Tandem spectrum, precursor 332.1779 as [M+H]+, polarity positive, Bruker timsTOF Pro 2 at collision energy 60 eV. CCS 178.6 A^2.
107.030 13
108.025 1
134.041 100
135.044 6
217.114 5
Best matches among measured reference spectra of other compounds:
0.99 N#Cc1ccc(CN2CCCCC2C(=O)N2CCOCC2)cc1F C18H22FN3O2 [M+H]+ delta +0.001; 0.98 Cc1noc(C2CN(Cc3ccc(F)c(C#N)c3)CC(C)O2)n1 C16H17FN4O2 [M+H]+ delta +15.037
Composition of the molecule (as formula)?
C18H22FN3O2
Q: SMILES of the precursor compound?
N#Cc1cccc(CN2CCCCC2C(=O)N2CCOCC2)c1F
